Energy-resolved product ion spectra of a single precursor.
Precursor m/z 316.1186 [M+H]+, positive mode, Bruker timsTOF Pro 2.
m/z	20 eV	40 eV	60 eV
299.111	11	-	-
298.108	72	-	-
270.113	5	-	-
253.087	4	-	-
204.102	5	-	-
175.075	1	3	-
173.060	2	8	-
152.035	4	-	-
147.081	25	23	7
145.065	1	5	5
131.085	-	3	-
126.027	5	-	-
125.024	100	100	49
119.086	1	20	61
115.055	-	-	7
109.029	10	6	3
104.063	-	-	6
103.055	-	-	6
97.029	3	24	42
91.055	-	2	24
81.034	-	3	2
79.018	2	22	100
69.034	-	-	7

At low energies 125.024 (C6H5O3+) dominates the spectrum; 79.018 (C5H3O+) does so at high energies.
Fragments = 298.108 C17H16NO4+, 147.081 C10H11O+, 125.024 C6H5O3+, 119.086 C9H11+, 97.029 C5H5O2+, 91.055 C7H7+, 79.018 C5H3O+
Formula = C17H17NO5
Smiles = Cc1cc2c(cc1C)OC(C(=O)NCc1ccc(C(=O)O)o1)C2
